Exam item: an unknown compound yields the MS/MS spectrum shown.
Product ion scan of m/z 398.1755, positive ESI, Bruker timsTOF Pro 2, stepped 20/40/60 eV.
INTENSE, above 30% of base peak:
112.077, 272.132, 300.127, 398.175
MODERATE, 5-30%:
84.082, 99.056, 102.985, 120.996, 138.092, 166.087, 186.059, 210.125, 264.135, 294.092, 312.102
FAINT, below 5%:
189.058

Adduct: [M+H]+
Formula: C18H27N3O5S
Smiles: Cc1cc(NC(=O)C2CCN(C(=O)CCS(=O)(=O)C3CCCC3)CC2)no1
